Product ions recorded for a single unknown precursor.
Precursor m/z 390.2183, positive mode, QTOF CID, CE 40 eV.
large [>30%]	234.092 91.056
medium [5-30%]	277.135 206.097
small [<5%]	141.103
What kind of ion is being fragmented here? [M+H]+. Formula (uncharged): C24H27N3O2. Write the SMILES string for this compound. CC(=O)N1CCN(C(=O)c2cn(Cc3ccccc3)c3ccccc23)C(C)(C)C1.
